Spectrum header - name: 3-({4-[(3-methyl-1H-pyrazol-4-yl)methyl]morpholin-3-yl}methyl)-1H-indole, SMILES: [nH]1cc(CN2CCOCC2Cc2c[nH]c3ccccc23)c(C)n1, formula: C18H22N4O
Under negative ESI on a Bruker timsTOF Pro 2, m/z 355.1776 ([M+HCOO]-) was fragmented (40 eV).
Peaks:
strong (>30%): 215.1194 309.1712
medium (5-30%): 81.0459 129.0580
weak (<5%): 93.0455 94.0531 95.0616 142.0663 310.1696
Collision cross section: 182.1
